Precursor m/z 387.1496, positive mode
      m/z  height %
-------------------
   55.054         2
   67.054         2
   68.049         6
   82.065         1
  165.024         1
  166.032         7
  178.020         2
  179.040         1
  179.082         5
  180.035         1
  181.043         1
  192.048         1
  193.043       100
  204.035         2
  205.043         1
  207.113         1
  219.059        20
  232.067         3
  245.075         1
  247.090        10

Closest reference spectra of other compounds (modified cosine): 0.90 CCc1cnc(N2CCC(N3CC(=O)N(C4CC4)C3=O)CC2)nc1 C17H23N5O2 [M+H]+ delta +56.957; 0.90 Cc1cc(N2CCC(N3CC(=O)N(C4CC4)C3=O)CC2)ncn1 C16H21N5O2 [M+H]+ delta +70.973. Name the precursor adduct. [M+H]+. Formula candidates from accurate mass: C16H21ClF2N6O (-2.6 ppm), C19H22N4O3S (+2.8 ppm), C17H19FN8S (-3.7 ppm); 62 CHNOPSFCl formulas within 5 ppm. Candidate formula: C19H22N4O3S. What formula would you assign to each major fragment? 247.090 C13H15N2OS+, 219.059 C11H11N2OS+, 193.043 C9H9N2OS+, 166.032 C8H8NOS+, 68.049 C4H6N+. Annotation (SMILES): COc1ccc2sc(N3CCC(N4CC(=O)N(C5CC5)C4=O)CC3)nc2c1. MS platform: Orbitrap ID-X. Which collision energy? 60% (normalized).
